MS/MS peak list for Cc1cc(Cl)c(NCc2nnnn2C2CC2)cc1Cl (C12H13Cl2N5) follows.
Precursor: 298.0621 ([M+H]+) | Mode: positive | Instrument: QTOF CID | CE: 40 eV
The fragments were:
89.0391 ... 3 C7H5+
116.0501 ... 3 C8H6N+
117.0575 ... 3 C8H7N+
125.0157 ... 14 C7H6Cl+
152.0266 ... 5 C8H7ClN+
153.0334 ... 6 C8H8ClN+
188.0033 ... 100 C8H8Cl2N+
